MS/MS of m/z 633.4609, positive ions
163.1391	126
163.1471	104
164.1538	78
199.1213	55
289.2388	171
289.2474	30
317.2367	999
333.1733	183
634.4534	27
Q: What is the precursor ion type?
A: [2M+H]+
Q: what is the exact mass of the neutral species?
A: 316.2263
Q: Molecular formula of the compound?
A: C18H28N4O
Q: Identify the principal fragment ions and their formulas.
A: 317.2367 C18H29N4O+, 289.2388 C17H29N4+, 163.1471 C12H19+
Q: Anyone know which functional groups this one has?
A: amide
Q: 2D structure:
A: CN(Cc1nncn1C)C(=O)C12CC3CC(C)(CC(C)(C3)C1)C2
Q: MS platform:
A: Bruker timsTOF Pro 2
Q: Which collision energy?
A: stepped 20/40/60 eV
Q: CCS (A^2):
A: 246.1
